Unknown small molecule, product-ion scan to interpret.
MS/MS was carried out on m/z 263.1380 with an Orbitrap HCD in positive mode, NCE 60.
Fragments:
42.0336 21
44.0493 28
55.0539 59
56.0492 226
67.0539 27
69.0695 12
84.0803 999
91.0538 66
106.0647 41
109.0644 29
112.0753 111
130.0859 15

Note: [M+H]+ assumed; M = 263.1380 - 1.0073 = 262.1307 Da.
5 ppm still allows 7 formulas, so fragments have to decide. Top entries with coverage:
C8H19N6O2P 0.0 ppm, 100%
C9H19ClN6O -0.6 ppm, 93%
C7H15FN8O2 +2.0 ppm, 100%
C12H20F2N2S -3.1 ppm, 91%
C14H18N2O3 -3.9 ppm, 100%
Equal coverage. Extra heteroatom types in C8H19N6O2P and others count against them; C14H18N2O3 stands (-3.9 ppm, RDBE 7).
Main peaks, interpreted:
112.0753 C6H10NO+, loss of C8H9NO2
91.0538 C7H7+, loss of C7H12N2O3
84.0803 C5H10N+, loss of C9H9NO3; tetrahydropyridinium (piperidine type)
56.0492 C3H6N+, loss of C11H13NO3
55.0539 C4H7+, loss of C10H12N2O3
Here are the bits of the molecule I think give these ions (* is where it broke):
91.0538 *c1cccc(C)c1
84.0803 *C1CCCN(*)C1
The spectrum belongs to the C14H18N2O3 compound Cc1cccc(NC(=O)N2CCCC(C(=O)O)C2)c1.
